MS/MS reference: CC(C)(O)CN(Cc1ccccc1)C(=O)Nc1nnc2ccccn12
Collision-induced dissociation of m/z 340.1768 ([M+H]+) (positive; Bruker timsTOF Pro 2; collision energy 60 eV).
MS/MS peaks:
HIGH	161.0466 [C7H5N4O+] 91.0548 [C7H7+] 93.0452 [C5H5N2+]
MID	135.0674 [C6H7N4+]
LOW	105.0455 [C6H5N2+] 66.0348 [C4H4N+] 78.0347 [C5H4N+]
Ion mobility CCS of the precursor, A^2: 182.5
